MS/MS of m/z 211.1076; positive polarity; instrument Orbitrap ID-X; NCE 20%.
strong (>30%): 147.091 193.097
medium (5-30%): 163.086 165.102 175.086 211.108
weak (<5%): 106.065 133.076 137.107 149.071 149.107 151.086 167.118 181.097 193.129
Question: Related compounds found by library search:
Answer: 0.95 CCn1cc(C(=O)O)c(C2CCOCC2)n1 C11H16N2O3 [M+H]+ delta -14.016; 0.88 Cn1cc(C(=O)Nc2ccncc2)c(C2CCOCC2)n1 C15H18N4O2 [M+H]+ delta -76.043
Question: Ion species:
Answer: [M+H]+
Question: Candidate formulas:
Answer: C8H16F2N2S (+0.5 ppm), C10H14N2O3 (-0.6 ppm), C5H15ClN6O (+3.5 ppm)
Question: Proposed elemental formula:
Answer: C10H14N2O3
Question: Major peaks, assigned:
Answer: 193.097 C10H13N2O2+; 181.097 C9H13N2O2+; 175.086 C10H11N2O+; 165.102 C9H13N2O+; 163.086 C9H11N2O+; 149.071 C8H9N2O+; 147.091 C9H11N2+; 137.107 C8H13N2+
Question: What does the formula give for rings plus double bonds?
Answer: 5
Question: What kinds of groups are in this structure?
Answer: carboxylic acid, pyrazole
Question: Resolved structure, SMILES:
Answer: Cn1cc(C(=O)O)c(C2CCOCC2)n1
Question: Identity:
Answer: 1-methyl-3-(oxan-4-yl)-1H-pyrazole-4-carboxylic acid
